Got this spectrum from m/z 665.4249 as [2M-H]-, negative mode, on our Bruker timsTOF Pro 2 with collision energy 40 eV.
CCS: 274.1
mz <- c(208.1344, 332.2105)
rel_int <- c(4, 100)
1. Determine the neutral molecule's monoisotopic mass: 333.2165
2. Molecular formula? C17H27N5O2
3. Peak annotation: 332.2105 C17H26N5O2-; 208.1344 C12H18NO2-
4. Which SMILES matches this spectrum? CC(C)(C)C(=O)NC1CCC(C(=O)Nc2nncn2C2CC2)CC1
